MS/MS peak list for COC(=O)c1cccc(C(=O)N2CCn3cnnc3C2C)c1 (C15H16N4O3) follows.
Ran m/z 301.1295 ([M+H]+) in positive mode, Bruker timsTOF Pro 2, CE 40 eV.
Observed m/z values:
75.024/0.026 (C6H3+)
77.039/0.051 (C6H5+)
96.056/0.050 (C4H6N3+)
103.018/0.090 (C7H3O+)
105.034/0.045 (C7H5O+)
107.050/0.039 (C7H7O+)
120.021/0.052
123.067/0.049 (C5H7N4+)
133.029/0.149 (C8H5O2+)
135.045/0.544 (C8H7O2+)
137.083/0.130 (C6H9N4+)
163.039/1.000 (C9H7O3+)
172.076/0.043 (C11H10NO+)
200.071/0.029 (C12H10NO2+)
206.082/0.020 (C11H12NO3+)
232.098/0.152 (C13H14NO3+)
269.104/0.027 (C14H13N4O2+)
Collision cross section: 174.5
